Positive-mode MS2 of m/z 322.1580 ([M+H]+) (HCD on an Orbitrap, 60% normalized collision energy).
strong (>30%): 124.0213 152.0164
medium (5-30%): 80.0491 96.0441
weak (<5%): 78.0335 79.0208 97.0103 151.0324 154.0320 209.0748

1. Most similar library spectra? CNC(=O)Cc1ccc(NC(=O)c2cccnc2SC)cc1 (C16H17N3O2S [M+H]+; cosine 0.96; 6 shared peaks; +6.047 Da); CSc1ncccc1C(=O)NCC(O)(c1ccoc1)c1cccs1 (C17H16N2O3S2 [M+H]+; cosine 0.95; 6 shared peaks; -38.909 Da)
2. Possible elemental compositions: C16H23N3O2S (-1.2 ppm), C13H21F2N3O4 (+2.2 ppm), C9H20FN9OS (+3.6 ppm); 16 CHNOPSFCl formulas within 5 ppm
3. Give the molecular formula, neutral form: C16H23N3O2S
4. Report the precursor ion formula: C16H24N3O2S+
5. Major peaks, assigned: 152.0164 C7H6NOS+; 124.0213 C6H6NS+; 96.0441 C5H6NO+
6. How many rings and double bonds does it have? 7
7. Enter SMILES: CSc1ncccc1C(=O)N1CCCN(C2CCOC2)CC1
8. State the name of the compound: 1-[2-(methylsulfanyl)pyridine-3-carbonyl]-4-(oxolan-3-yl)-1,4-diazepane
